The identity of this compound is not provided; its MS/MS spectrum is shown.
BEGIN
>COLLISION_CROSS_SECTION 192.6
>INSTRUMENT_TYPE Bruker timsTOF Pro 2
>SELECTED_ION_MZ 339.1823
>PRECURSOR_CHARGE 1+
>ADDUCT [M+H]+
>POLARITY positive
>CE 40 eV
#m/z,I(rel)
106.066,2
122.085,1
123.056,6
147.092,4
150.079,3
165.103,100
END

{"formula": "C19H22N4O2", "smiles": "Cn1cc(C(=O)NCc2ncc(-c3ccccc3)o2)c(C(C)(C)C)n1", "name": "3-tert-butyl-1-methyl-N-[(5-phenyl-1,3-oxazol-2-yl)methyl]-1H-pyrazole-4-carboxamide"}
